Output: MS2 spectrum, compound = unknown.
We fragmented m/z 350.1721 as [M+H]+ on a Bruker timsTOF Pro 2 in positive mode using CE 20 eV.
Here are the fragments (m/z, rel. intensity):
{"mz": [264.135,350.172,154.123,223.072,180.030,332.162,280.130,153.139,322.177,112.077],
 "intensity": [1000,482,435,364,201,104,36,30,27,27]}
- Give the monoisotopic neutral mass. 349.1638
- Molecular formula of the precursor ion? C17H24N3O5+
- Assign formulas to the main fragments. 332.162 C17H22N3O4+, 280.130 C13H18N3O4+, 264.135 C13H18N3O3+, 223.072 C10H11N2O4+, 180.030 C8H6NO4+, 154.123 C9H16NO+, 153.139 C9H17N2+
- Identify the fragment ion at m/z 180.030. C8H6NO4+
- What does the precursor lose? H2O (water) to 332.162
- What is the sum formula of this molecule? C17H23N3O5
- Compute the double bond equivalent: 8
- Which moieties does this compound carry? carboxylic acid, amide, lactam, pyridine, piperazine
- Identify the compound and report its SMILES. CCCN1CCN(C(=O)c2cccn(CC(=O)O)c2=O)C(C)(C)C1=O
- Identify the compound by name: 2-[3-(2,2-dimethyl-3-oxo-4-propylpiperazine-1-carbonyl)-2-oxo-1,2-dihydropyridin-1-yl]acetic acid
